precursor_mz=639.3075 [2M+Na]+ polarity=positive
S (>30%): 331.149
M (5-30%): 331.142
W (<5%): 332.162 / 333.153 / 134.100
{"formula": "C13H20N6O3", "instrument": "Bruker timsTOF Pro 2", "collision_energy": "20 eV", "ccs": "249.5"}
